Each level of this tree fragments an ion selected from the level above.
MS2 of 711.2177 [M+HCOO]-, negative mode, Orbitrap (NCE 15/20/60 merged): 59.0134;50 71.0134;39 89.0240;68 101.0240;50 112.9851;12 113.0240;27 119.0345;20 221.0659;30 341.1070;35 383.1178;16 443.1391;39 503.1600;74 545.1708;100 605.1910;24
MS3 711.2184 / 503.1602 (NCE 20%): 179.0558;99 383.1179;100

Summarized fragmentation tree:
C25H43O23-, minus C7H12O7 gives C18H31O16-
FORMULA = C24H42O21
CLASS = Organooxygen compounds / Carbohydrates and carbohydrate conjugates
SMILES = OCC1OC(OCC2OC(OCC3OC(OCC4OC(O)C(O)C(O)C4O)C(O)C(O)C3O)C(O)C(O)C2O)C(O)C(O)C1O
NAME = Isomaltotetraose
REPORTED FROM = Lentinula edodes
